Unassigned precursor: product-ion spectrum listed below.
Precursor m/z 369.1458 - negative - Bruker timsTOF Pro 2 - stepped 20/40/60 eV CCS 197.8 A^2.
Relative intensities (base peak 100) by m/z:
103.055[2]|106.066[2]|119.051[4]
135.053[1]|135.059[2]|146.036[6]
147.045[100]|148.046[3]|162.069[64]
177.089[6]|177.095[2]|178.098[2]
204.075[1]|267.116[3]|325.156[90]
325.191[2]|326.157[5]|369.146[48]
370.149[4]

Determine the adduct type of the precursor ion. [M-H]-
What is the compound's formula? C20H22N2O5
Record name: 2-[6,7-dimethoxy-2-(6-methylpyridine-2-carbonyl)-1,2,3,4-tetrahydroisoquinolin-1-yl]acetic acid
Any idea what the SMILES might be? COc1cc2c(cc1OC)C(CC(=O)O)N(C(=O)c1cccc(C)n1)CC2
